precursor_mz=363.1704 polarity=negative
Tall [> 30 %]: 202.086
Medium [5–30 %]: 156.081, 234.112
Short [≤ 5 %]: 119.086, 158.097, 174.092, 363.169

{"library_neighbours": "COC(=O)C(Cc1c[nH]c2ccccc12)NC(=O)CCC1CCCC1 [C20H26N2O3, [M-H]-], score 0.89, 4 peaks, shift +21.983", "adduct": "[M-H]-", "neutral_mass": "364.1787", "formula": "C22H24N2O3", "smiles": "COC(=O)C(Cc1c[nH]c2ccccc12)NC(=O)c1c(C)cc(C)cc1C", "instrument": "Orbitrap ID-X, MSn scans merged into one pseudo-MS2", "collision_energy": "stepped or merged NCE 15/20/40/60"}
